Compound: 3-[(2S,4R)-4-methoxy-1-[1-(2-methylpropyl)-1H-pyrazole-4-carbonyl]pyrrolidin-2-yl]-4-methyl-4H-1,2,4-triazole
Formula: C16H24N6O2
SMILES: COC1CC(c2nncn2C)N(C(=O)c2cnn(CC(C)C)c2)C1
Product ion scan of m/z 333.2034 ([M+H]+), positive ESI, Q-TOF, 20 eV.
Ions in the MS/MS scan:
strong (>30%): 151.0872 333.2044
medium (5-30%): 234.1354 250.1555
weak (<5%): 95.0246
Collision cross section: 185.1
